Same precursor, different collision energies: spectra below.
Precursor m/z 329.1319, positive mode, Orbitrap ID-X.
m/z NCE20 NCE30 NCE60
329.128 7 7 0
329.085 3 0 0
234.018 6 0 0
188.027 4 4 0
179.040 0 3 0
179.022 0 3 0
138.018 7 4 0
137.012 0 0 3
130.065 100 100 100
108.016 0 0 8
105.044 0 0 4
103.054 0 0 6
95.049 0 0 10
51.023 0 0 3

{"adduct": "[M+H]+", "fragments": "130.065 C9H8N+, 95.049 C6H7O+", "formula": "C18H20N2O2S", "name": "3-[(1H-indol-3-ylmethyl)sulfanyl]-N-[(5-methyl-2-furyl)methyl]propanamide", "smiles": "Cc1ccc(CNC(=O)CCSCc2c[nH]c3ccccc23)o1"}
